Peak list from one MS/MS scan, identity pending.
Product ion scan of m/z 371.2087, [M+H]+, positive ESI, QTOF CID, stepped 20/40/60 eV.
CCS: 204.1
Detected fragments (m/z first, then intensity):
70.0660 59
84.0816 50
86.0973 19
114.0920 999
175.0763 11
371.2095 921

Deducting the [M+H]+ adduct from the precursor gives 371.2087 - 1.0073 = 370.2014 Da.
Elemental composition C20H26N4O3 (+2.5 ppm, RDBE 10), picked from 55 formulas within 10 ppm.
Reading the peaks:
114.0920 C6H12NO+, loss of C14H15N3O2
84.0816 C5H10N+, loss of C15H17N3O3
70.0660 C4H8N+, loss of C16H19N3O3
Fragments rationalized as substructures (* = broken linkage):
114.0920 *CCN1CCOCC1
Note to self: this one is O=C(Nc1cnn(CCN2CCOCC2)c1)c1cccc(C2CCOC2)c1, C20H26N4O3.
